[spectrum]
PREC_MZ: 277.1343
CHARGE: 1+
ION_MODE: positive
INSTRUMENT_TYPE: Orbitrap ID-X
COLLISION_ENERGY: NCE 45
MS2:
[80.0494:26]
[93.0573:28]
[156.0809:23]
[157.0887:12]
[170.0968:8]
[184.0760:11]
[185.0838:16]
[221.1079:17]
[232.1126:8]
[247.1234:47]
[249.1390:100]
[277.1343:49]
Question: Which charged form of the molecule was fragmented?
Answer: [M+H]+
Question: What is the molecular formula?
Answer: C18H16N2O
Question: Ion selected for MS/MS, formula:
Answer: C18H17N2O+
Question: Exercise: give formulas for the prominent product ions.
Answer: 249.1390 C17H17N2+, 247.1234 C17H15N2+, 221.1079 C15H13N2+, 156.0809 C11H10N+, 80.0494 C5H6N+
Question: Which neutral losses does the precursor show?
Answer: CO (carbon monoxide) to 249.1390, CH2O (formaldehyde) to 247.1234
Question: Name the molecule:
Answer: SC66
Question: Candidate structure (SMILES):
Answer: O=C1C(=Cc2ccncc2)CCCC1=Cc1ccncc1
